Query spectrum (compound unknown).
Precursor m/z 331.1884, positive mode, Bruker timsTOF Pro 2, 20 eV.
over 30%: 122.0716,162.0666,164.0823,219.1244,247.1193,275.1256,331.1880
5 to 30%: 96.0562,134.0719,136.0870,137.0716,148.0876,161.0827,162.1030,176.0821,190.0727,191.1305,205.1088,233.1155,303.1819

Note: [M+H]+ assumed; M = 331.1884 - 1.0073 = 330.1811 Da.
Taking C16H22N6O2 from the 37 candidates at 10 ppm (+2.1 ppm error, RDBE 9).
Fragment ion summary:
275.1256 C12H15N6O2+, loss of C4H8
247.1193 C12H15N4O2+, loss of C4H8N2
233.1155 C10H13N6O+, loss of C6H10O
219.1244 C11H15N4O+, loss of C5H8N2O
205.1088 C10H13N4O+, loss of C6H10N2O
190.0727 C8H8N5O+, loss of C8H15NO
176.0821 C9H10N3O+, loss of C7H13N3O
Likely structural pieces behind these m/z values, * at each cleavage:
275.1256 *C1COCCN1C(=O)c1nnn(-c2cnn(C)c2)c1C
247.1193 *n1nnc(C(=O)N2CCOCC2CC2CC2)c1C
233.1155 *CCN(*)C(=O)c1nnn(-c2cnn(C)c2)c1C
190.0727 *C(=O)c1nnn(-c2cnn(C)c2)c1C
The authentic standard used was 3-(cyclopropylmethyl)-4-[5-methyl-1-(1-methyl-1H-pyrazol-4-yl)-1H-1,2,3-triazole-4-carbonyl]morpholine, C16H22N6O2, SMILES Cc1c(C(=O)N2CCOCC2CC2CC2)nnn1-c1cnn(C)c1.
